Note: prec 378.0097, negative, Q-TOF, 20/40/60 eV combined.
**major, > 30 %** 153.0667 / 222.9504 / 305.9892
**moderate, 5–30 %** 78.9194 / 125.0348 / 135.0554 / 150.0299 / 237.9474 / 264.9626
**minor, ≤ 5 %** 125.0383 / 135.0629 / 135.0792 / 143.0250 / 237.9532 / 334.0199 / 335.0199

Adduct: [M-H]-. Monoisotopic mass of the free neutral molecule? 379.0168. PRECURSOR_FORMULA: C15H13BrN3O4-. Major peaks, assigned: 305.9892 C12H9BrN3O2-, 264.9626 C10H6BrN2O2-, 222.9504 C8H4BrN2O-, 150.0299 C6H4N3O2-, 78.9194 Br-. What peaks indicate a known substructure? 78.9194 = bromide. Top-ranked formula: C15H14BrN3O4. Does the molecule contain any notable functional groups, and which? carboxylic acid; amide; benzene ring; aryl bromide. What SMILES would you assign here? O=C(O)C1(C(=O)NCc2noc(-c3cccc(Br)c3)n2)CCC1.
